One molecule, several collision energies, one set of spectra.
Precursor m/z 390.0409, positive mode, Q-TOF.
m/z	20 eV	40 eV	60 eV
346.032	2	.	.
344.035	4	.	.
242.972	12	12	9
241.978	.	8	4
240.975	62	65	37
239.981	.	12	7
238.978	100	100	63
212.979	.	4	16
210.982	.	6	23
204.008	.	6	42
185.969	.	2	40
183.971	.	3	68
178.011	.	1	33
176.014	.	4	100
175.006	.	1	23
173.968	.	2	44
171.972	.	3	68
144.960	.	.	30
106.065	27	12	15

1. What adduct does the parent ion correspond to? [M+H]+
2. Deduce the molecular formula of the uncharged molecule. C18H13Cl2N3O3
3. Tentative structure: O=C(NC(C(=O)O)c1ccccc1)c1cnn(-c2ccc(Cl)cc2Cl)c1
